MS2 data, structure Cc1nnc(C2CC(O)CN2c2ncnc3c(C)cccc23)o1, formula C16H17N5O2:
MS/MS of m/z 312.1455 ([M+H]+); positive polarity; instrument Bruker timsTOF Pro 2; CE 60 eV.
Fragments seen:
116.050:21 130.066:49 143.061:85[C9H7N2+] 145.076:33[C9H9N2+] 157.069:26 172.088:100[C10H10N3+] 185.074:23 186.069:17[C10H8N3O+]
CCS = 170.3
